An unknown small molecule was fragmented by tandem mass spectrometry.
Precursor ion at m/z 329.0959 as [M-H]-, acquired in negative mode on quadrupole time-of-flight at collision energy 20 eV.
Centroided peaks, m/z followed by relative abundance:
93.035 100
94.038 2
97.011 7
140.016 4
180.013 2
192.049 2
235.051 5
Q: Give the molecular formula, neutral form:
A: C17H18N2O3S
Q: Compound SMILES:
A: Cc1ccc(C(=O)NCC(=O)N2CC(Oc3ccccc3)C2)s1
